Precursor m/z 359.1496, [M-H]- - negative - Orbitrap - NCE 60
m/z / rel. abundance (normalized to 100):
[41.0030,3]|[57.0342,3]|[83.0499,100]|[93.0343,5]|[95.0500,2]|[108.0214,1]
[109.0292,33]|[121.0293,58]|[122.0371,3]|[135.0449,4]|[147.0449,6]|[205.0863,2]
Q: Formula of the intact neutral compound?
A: C20H24O6
Q: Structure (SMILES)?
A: c1cc(O)c(O)cc1CCC(=O)CCC(Cc1ccc(O)c(O)c1)OC
